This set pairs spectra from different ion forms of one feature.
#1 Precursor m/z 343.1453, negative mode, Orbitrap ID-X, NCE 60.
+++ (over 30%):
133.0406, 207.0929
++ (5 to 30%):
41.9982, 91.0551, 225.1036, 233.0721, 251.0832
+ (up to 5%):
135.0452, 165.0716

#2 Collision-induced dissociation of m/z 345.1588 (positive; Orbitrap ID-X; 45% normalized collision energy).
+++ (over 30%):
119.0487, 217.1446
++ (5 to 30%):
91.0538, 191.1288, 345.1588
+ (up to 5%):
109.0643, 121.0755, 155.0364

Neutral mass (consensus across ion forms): 344.1526 from 343.1453 as [M-H]-, 344.1515 from 345.1588 as [M+H]+
{"formula": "C22H20N2O2", "fragments": "from the [M+H]+ precursor, 119.0487 C8H7O+; 91.0538 C7H7+", "smiles": "Cc1ccccc1C(=O)Nc1ccccc1NC(=O)c1ccccc1C"}
